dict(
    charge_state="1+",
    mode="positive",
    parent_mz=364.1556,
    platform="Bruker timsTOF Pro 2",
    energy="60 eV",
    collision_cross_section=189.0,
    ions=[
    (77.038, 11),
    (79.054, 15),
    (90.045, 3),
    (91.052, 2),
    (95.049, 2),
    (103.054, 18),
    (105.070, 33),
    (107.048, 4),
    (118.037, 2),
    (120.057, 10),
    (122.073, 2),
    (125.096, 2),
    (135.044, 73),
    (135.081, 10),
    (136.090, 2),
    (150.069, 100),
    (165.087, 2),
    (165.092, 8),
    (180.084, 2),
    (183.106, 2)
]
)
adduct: [M+Na]+
formula: C17H27NO4S
name: 1-cyclohexyl-N-[1-(2,5-dimethoxyphenyl)ethyl]methanesulfonamide
smiles: COc1ccc(OC)c(C(C)NS(=O)(=O)CC2CCCCC2)c1
